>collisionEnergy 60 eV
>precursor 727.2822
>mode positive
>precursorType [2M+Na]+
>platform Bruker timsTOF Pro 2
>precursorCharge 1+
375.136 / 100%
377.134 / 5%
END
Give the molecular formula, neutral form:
C17H24N2O4S
